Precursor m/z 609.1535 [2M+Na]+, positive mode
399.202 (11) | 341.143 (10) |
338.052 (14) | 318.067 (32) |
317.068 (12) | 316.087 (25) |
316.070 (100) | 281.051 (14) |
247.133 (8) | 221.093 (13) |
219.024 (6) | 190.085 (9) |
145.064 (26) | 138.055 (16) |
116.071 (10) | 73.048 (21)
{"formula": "C15H16ClNO3", "fragments": "316.070 C15H16ClNNaO3+, 221.093 C14H14NaO+, 190.085 C11H12NO2+, 145.064 C10H9O+, 138.055 C7H8NO2+, 116.071 C5H10NO2+", "smiles": "O=C(O)C1CCCN1C(=O)C1CC1c1ccccc1Cl", "instrument": "Bruker timsTOF Pro 2", "collision_energy": "60 eV", "ccs": "281.4"}
